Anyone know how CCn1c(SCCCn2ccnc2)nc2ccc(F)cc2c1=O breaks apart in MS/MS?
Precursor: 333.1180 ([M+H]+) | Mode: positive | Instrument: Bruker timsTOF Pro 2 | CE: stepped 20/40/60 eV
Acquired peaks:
strong (>30%): 237.050 [C11H10FN2OS+] 265.082 [C13H14FN2OS+]
medium (5-30%): 109.077 141.049 150.036 179.993 [C8H3FNOS+] 223.035 [C10H8FN2OS+] 333.119 [C16H18FN4OS+]
weak (<5%): 95.030 138.036 163.032 178.067 197.019 [C8H6FN2OS+] 209.019 [C9H6FN2OS+]
Collision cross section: 174.1
